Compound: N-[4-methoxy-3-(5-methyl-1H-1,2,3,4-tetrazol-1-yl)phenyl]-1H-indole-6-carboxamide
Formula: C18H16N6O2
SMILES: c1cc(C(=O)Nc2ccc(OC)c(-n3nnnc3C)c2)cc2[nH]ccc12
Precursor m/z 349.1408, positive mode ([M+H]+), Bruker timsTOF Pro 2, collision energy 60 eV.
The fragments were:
mz:
116.0502 144.0455 89.0396 163.0737 147.0799
Abundance:
100 32 16 3 3
